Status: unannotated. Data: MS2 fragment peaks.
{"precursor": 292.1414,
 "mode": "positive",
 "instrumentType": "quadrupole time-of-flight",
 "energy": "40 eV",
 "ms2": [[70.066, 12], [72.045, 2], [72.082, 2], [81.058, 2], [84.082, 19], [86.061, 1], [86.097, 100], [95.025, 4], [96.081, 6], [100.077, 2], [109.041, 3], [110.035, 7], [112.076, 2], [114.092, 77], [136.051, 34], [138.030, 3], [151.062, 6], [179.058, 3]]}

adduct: [M+H]+
formula: C13H17N5O3
smiles: COc1cc(-c2noc(C3CN(C)CC(C)O3)n2)ncn1
